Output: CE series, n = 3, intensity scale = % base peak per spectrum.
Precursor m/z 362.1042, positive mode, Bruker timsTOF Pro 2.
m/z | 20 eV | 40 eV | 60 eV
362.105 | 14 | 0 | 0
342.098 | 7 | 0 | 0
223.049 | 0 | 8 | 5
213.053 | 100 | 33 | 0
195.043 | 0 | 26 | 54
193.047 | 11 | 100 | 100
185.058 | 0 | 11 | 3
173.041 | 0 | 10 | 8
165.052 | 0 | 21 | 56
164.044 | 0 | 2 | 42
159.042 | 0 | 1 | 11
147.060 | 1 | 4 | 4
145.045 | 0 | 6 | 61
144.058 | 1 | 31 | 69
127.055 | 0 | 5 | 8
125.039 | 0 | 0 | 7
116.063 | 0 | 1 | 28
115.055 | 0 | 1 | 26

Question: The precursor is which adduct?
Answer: [M+H]+
Question: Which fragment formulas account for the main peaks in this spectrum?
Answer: 213.053 C11H8F3O+; 195.043 C11H6F3+; 185.058 C10H8F3+; 165.052 C10H7F2+; 159.042 C8H6F3+; 145.045 C10H6F+; 116.063 C9H8+
Question: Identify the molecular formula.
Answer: C16H18F3NO3S
Question: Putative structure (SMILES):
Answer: O=C(NC1CCS(=O)(=O)CC1)C1CC1c1ccccc1C(F)(F)F
Question: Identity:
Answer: N-(1,1-dioxo-1lambda6-thian-4-yl)-2-[2-(trifluoromethyl)phenyl]cyclopropane-1-carboxamide
